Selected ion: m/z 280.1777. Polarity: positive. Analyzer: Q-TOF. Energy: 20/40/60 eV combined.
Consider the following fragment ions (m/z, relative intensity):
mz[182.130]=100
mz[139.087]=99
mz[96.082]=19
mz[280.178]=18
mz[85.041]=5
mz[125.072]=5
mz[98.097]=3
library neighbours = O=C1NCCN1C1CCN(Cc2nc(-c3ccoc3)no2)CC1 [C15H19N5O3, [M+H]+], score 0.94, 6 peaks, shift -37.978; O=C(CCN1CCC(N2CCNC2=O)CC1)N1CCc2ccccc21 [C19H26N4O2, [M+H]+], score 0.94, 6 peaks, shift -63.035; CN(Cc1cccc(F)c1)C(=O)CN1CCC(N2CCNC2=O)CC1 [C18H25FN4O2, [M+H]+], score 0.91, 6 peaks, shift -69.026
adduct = [M+H]+
neutral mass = 279.1695
formula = C13H21N5O2
fragments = 182.130 C9H16N3O+, 139.087 C7H11N2O+, 125.072 C6H9N2O+, 96.082 C6H10N+, 85.041 C3H5N2O+
smiles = CCc1noc(CN2CCC(N3CCNC3=O)CC2)n1
